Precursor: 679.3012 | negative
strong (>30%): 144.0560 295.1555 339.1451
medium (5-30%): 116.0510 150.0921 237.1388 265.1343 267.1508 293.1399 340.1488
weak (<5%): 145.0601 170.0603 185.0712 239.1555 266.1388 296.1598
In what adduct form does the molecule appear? [2M-H]-. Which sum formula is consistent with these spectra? C18H20N4O3. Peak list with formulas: 339.1451 C18H19N4O3-, 150.0921 C9H12NO-, 144.0560 C8H6N3-. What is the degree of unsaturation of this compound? 11. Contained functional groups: carboxylic acid; amide; benzene ring; pyrrolidine. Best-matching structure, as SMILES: O=C(O)C1CC2CCCCC2N1C(=O)c1ccc(-n2ccnn2)cc1. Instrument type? Bruker timsTOF Pro 2. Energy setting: 60 eV. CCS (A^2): 255.0.
